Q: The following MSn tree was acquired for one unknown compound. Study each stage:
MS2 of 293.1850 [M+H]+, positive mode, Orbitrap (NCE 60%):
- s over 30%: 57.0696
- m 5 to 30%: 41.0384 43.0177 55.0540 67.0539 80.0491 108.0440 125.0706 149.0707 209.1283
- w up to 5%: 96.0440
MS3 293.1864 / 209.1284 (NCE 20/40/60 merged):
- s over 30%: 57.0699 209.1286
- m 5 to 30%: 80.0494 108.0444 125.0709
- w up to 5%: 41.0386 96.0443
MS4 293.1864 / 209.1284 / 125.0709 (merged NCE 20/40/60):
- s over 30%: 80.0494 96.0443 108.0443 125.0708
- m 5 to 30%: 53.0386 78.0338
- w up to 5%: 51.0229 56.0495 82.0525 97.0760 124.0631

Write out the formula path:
C16H25N2O3+, minus C5H8O gives C11H17N2O2+, minus C5H8O gives C6H9N2O+
1. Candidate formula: C16H24N2O3
2. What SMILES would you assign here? CC(C)(C)C(=O)NCc1ccnc(OC2CCOCC2)c1
